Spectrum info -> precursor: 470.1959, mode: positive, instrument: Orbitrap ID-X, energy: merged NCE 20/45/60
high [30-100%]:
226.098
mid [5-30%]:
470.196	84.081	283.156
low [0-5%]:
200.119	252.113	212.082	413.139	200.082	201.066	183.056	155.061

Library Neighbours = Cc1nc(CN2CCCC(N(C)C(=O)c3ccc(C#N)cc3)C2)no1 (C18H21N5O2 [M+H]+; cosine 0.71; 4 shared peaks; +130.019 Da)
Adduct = [M+H]+
Candidate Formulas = C24H28ClN5O3 (+1.2 ppm), C21H34ClF2NO4S (+4.5 ppm), C27H32FNOS2 (-4.9 ppm); 110 CHNOPSFCl formulas within 5 ppm
Formula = C24H28ClN5O3
Fragments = 283.156 C16H19N4O+; 252.113 C15H14N3O+; 226.098 C13H12N3O+; 200.119 C12H14N3+; 84.081 C5H10N+
Groups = methoxy; tertiary amine; urea; benzene ring; pyridine; piperazine; aryl chloride
Smiles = COc1cc(OC)c(NC(=O)Nc2ccc3nc(N4CCN(C)CC4)cc(C)c3c2)cc1Cl
Name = 1-(5-chloro-2,4-dimethoxyphenyl)-3-[4-methyl-2-(4-methylpiperazin-1-yl)quinolin-6-yl]urea
